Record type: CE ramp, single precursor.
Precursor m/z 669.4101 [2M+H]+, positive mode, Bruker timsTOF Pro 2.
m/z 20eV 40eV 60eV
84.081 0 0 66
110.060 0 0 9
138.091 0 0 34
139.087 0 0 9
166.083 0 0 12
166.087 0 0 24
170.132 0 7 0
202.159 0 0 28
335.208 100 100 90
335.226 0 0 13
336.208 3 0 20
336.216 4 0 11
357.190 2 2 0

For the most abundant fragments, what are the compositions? 335.208 C17H27N4O3+; 166.087 C9H12NO2+; 138.091 C8H12NO+; 84.081 C5H10N+
Which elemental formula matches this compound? C17H26N4O3
Predicted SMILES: CCc1noc(CC)c1CC(=O)N1CCCC(N2CCNC2=O)C1
